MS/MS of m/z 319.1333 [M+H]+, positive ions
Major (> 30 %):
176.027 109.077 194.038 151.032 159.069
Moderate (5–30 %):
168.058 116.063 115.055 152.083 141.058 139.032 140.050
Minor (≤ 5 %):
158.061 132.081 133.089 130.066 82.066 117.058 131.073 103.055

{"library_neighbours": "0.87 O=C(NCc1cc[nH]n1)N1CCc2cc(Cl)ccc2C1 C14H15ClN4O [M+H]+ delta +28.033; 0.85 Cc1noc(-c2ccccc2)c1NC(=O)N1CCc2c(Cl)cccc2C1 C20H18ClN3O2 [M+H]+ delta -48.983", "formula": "C16H19ClN4O", "precursor_ion": "C16H20ClN4O+", "groups": "urea; benzene ring; pyrazole; aryl chloride", "smiles": "Cn1nccc1CCNC(=O)N1CCc2cc(Cl)ccc2C1", "name": "6-chloro-N-[2-(1-methyl-1H-pyrazol-5-yl)ethyl]-1,2,3,4-tetrahydroisoquinoline-2-carboxamide", "instrument": "Bruker timsTOF Pro 2", "collision_energy": "40 eV", "ccs": "170.3"}
